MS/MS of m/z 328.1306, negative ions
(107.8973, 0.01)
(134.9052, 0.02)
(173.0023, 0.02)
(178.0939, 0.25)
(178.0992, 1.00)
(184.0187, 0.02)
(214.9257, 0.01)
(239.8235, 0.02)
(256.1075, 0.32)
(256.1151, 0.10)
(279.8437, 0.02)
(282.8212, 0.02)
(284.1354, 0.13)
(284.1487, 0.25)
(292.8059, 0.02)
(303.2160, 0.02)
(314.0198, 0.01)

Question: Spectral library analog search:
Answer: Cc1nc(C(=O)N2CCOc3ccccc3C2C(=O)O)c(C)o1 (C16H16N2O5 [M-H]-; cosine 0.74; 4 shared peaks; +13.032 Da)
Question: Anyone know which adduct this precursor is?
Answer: [M-H]-
Question: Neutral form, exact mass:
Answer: 329.1376
Question: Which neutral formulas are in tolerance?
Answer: C17H19N3O4 (+1.0 ppm), C12H20ClN7O2 (+3.6 ppm), C20H18F3N (-3.8 ppm), C8H18F3N9S (+6.3 ppm); 47 CHNOPSFCl formulas within 10 ppm
Question: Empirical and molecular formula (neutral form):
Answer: C17H19N3O4
Question: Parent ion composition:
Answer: C17H18N3O4-
Question: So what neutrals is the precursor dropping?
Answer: CO2 (carbon dioxide) to 284.1354
Question: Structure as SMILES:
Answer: OC(=O)C1c2ccccc2OCCN1C(=O)c1cc(CC)nn1C
Question: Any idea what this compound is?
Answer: 4-(3-ethyl-1-methyl-1H-pyrazole-5-carbonyl)-2,3,4,5-tetrahydro-1,4-benzoxazepine-5-carboxylic acid
Question: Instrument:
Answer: Bruker timsTOF Pro 2
Question: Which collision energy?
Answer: 20/40/60 eV combined
Question: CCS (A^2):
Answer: 251.7
